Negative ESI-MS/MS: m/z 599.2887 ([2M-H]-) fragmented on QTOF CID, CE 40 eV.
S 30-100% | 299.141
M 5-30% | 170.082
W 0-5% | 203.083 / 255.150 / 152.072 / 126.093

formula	C17H20N2O3
smiles	O=C(NC(Cc1c[nH]c2ccccc12)C(=O)O)C1CCCC1
